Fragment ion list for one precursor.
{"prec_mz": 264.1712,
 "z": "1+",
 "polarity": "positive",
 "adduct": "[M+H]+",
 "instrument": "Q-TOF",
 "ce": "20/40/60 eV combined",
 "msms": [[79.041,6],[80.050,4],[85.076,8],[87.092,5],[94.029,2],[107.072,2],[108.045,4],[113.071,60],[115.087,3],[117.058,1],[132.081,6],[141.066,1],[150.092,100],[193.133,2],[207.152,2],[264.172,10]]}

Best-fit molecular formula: C14H21N3O2. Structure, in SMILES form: C(C)(C)Cc1c[nH]c(C(=O)N2CCN(C)C(=O)C2)c1. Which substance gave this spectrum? 1-methyl-4-[4-(2-methylpropyl)-1H-pyrrole-2-carbonyl]piperazin-2-one.
